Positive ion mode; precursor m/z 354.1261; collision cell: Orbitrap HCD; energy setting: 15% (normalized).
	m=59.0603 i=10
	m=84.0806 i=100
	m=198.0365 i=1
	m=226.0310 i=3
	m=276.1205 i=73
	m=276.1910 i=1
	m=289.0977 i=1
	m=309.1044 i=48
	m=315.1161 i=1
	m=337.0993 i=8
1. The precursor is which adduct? [M+H]+
2. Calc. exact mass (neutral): 353.1187
3. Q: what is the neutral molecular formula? C16H17F2N3O4
4. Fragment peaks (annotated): 337.0993 C16H15F2N2O4+; 309.1044 C15H15F2N2O3+; 84.0806 C5H10N+; 59.0603 C2H7N2+
5. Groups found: amide; lactam; benzene ring
6. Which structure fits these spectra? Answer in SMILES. NC(=O)C1(NC(=O)CN2C(=O)C(F)(F)Oc3ccccc32)CCCC1
